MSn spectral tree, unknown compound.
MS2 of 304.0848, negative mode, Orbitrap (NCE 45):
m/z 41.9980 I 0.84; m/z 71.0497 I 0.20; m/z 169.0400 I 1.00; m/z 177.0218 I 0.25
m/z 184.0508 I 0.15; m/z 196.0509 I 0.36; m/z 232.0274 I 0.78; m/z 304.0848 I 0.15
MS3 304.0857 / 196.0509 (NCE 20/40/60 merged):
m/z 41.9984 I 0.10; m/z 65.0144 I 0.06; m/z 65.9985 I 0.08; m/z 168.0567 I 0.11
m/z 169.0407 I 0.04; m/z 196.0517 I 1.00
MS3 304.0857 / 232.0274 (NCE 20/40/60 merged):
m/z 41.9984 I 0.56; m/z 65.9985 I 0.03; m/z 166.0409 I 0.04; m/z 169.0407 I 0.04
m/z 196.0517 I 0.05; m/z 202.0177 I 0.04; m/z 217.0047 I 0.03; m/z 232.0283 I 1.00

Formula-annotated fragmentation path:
C15H15ClN3O2-, minus C4H9ClO gives C11H6N3O-
C15H15ClN3O2-, minus C4H8O gives C11H7ClN3O-
- Precursor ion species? [M-H]-
- Chemical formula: C15H16ClN3O2
- SMILES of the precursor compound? CCC1(O)CN(C(=O)c2cn[nH]c2-c2ccccc2Cl)C1
